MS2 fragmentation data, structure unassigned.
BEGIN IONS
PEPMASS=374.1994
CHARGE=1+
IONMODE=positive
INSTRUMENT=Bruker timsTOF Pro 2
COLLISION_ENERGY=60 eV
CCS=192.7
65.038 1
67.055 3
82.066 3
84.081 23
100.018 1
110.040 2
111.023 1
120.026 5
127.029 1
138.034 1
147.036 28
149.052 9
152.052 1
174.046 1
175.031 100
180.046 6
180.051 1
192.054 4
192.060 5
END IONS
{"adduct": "[M+H]+", "neutral_mass": "373.1914", "precursor_ion": "C19H25FN5O2+", "fragments": "175.031 C9H4FN2O+; 149.052 C8H6FN2+; 147.036 C8H4FN2+; 84.081 C5H10N+; 67.055 C5H7+", "diagnostic_ions": "84.081 = tetrahydropyridinium (piperidine type)", "formula": "C19H24FN5O2", "rdbe": "10", "groups": "amide, urea, benzene ring, piperidine, aryl fluoride", "smiles": "CC(C)(C)NC(=O)N1CCC(NC(=O)c2cc3nccnc3cc2F)CC1"}
